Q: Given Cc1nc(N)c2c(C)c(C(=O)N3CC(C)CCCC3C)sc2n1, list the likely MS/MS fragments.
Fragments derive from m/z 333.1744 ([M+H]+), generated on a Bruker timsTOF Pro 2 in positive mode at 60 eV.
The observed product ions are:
m/z;height;annotation
93.045;4;
110.007;15;
122.007;2;
136.022;7;
137.018;100;
138.038;3;
139.034;5;
161.017;3;C8H5N2S+
163.034;33;C8H7N2S+
165.013;20;
178.044;46;C8H8N3S+
180.060;7;C8H10N3S+
206.039;30;C9H8N3OS+
Ion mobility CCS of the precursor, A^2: 183.7
